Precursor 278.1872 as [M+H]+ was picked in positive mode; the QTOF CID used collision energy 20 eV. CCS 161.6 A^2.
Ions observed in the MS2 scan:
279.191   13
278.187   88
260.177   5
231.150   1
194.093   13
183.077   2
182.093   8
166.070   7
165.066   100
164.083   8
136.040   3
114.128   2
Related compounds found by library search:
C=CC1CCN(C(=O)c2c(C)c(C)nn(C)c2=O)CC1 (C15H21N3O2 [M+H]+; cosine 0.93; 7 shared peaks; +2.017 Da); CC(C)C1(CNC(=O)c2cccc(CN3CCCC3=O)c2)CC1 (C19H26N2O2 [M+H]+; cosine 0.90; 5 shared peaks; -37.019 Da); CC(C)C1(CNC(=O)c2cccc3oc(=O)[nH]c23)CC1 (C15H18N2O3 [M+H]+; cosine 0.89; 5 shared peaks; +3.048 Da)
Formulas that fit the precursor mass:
C8H23N9S (+0.8 ppm), C13H28NO3P (-2.7 ppm), C15H23N3O2 (+3.2 ppm), C10H24ClN7 (+6.3 ppm), C10H21F2N7 (-9.8 ppm); 9 CHNOPSFCl formulas within 10 ppm
Which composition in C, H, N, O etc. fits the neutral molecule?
C15H23N3O2
Main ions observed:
260.177 C15H22N3O+; 194.093 C9H12N3O2+; 182.093 C8H12N3O2+; 165.066 C8H9N2O2+; 164.083 C8H10N3O+; 136.040 C7H6NO2+
Rings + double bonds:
6
Compound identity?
4-(2,4-dimethylpiperidine-1-carbonyl)-2,5,6-trimethyl-2,3-dihydropyridazin-3-one
Molecular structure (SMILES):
Cc1nn(C)c(=O)c(C(=O)N2CCC(C)CC2C)c1C
